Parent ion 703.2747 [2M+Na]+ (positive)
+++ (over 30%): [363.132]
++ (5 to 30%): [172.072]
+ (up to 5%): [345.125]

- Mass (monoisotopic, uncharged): 340.1423
- Formula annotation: C19H20N2O4
- Major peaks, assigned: 363.132 C19H20N2NaO4+
- Moieties: alcohol; urea; benzene ring
- SMILES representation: O=C(NCCc1ccc2c(c1)OCO2)NC1c2ccccc2CC1O
- MS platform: Bruker timsTOF Pro 2
- Which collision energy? 60 eV
- Collision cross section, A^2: 252.6
